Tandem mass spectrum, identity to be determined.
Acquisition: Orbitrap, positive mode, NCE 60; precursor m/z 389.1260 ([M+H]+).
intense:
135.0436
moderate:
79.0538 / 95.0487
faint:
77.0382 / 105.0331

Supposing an [M+H]+ ion, M works out to 389.1260 - 1.0073 = 388.1187 Da.
formula_candidates=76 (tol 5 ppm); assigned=C20H21ClN2O4; error=-0.7 ppm; rdbe=11
My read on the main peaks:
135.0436 C8H7O2+, loss of C12H15ClN2O2; methylenedioxybenzyl or methoxybenzoyl
105.0331 C7H5O+, loss of C13H17ClN2O3
95.0487 C6H7O+, loss of C14H15ClN2O3
79.0538 C6H7+, loss of C14H15ClN2O4
Annotated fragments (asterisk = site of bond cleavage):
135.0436 *Cc1ccc2c(c1)OCO2
105.0331 *COc1ccc(*)cc1
95.0487 *Oc1ccc(*)cc1
79.0538 *c1ccc(*)cc1
The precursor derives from fipexide (C20H21ClN2O4), SMILES O=C(COc1ccc(Cl)cc1)N1CCN(Cc2ccc3c(c2)OCO3)CC1.
